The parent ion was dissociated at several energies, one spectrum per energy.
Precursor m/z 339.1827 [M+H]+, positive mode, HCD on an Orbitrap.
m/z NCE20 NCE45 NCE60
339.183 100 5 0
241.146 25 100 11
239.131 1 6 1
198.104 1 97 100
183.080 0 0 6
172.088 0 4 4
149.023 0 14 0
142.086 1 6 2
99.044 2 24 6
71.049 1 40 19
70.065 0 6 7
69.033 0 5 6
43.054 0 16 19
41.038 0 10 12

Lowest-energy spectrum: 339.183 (C16H24FN4O3+) on top. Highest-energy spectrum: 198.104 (C9H13FN3O+) on top.
fragments	241.146 C11H18FN4O+; 198.104 C9H13FN3O+; 99.044 C5H7O2+; 71.049 C4H7O+; 43.054 C3H7+; 41.038 C3H5+
formula	C16H23FN4O3
smiles	CC(C)c1nc(N2CCN(C(=O)C3CCOC3)CC2)[nH]c(=O)c1F
